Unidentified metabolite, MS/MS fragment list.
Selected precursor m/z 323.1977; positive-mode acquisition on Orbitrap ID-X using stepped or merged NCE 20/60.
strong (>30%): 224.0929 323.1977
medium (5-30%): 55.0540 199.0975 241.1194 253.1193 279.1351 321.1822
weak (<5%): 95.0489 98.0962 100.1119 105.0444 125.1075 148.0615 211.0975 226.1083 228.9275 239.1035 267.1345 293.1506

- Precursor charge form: [M+H]+
- Mass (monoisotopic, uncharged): 322.1906
- Give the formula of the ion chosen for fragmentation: C18H23N6+
- Annotate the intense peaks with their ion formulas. 279.1351 C15H15N6+, 253.1193 C13H13N6+, 224.0929 C12H10N5+
- m/z 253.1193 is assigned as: C13H13N6+
- Seeing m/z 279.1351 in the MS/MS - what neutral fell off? C3H8
- Which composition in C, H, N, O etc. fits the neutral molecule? C18H22N6
- Unsaturation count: 11
- Functional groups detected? aniline nitrogen; benzene ring; piperidine; pyrazole; pyrimidine
- Molecular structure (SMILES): CC1CCN(c2nc(Nc3ccccc3)c3cnn(C)c3n2)CC1
- Common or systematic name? 1-methyl-6-(4-methylpiperidin-1-yl)-N-phenyl-1H-pyrazolo[3,4-d]pyrimidin-4-amine
